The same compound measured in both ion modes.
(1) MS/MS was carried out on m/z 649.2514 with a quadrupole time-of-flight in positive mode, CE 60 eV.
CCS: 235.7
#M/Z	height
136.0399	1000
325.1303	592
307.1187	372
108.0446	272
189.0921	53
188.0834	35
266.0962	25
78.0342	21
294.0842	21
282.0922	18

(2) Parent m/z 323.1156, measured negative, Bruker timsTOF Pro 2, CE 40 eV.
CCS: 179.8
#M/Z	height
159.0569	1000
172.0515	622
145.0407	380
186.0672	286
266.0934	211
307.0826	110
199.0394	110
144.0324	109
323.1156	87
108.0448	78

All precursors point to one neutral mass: 324.1221 from 649.2514 as [2M+H]+; 324.1229 from 323.1156 as [M-H]-.
1. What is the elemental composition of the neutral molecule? C17H16N4O3
2. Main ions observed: from the [2M+H]+ precursor, 325.1303 C17H17N4O3+; 307.1187 C17H15N4O2+; 188.0834 C10H10N3O+; 136.0399 C7H6NO2+; 108.0446 C6H6NO+
3. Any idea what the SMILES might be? CN(Cc1nc2ccccc2c(=O)[nH]1)C(=O)c1ccn(C)c(=O)c1
